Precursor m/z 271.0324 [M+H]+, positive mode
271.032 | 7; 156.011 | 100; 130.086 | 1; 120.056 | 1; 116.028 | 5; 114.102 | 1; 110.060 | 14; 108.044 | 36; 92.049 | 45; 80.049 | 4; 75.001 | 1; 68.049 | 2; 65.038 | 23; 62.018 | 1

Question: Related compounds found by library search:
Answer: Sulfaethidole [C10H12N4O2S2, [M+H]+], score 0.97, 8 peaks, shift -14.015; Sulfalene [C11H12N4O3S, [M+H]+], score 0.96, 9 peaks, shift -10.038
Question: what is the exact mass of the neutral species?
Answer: 270.0245
Question: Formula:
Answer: C9H10N4O2S2
Question: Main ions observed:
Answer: 156.011 C6H6NO2S+; 116.028 C3H6N3S+; 92.049 C6H6N+
Question: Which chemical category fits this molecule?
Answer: Benzenesulfonamides
Question: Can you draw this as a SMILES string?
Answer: Cc1nnc(NS(=O)(=O)c2ccc(N)cc2)s1
Question: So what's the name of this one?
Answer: sulfamethizole
Question: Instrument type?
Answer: Orbitrap ID-X
Question: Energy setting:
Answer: NCE 20/30/60 merged
